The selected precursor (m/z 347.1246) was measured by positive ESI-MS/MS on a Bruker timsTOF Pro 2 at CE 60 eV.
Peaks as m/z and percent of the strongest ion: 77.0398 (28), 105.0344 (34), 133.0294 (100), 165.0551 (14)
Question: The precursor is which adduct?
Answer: [M+H]+
Question: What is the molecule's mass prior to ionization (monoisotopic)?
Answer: 346.1165
Question: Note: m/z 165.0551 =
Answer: C9H9O3+
Question: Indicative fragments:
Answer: 105.0344 = benzoyl, 77.0398 = phenyl
Question: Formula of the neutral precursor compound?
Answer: C17H18N2O6
Question: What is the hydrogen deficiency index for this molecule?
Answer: 10
Question: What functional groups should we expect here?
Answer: carboxylic acid, amide, methoxy, benzene ring
Question: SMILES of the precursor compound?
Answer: COc1ccc(CNC(=O)c2ncoc2C2CCCO2)cc1C(=O)O
